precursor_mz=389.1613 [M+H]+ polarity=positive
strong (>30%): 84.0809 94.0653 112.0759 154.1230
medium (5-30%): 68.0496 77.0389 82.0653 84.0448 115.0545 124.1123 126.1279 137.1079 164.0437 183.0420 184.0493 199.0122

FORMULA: C19H24ClF3N2O
PRECURSOR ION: C19H25ClF3N2O+
FRAGMENTS: 112.0759 C6H10NO+; 94.0653 C6H8N+; 84.0809 C5H10N+
NAME: N-{1-[2-chloro-5-(trifluoromethyl)phenyl]cyclopropyl}-1-(propan-2-yl)piperidine-4-carboxamide
SMILES: CC(C)N1CCC(C(=O)NC2(c3cc(C(F)(F)F)ccc3Cl)CC2)CC1
INSTRUMENT: Bruker timsTOF Pro 2
COLLISION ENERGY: 60 eV
CCS: 184.6
